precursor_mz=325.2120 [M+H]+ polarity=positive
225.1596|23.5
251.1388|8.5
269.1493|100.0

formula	C17H28N2O4
precursor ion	C17H29N2O4+
groups	amide; carbamate; piperidine; pyrrolidine
smiles	C(C)(C)(C)OC(=O)N1CCCC(C(=O)N2CC3COCC3C2)C1
instrument	Orbitrap ID-X
collision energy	15% (normalized)
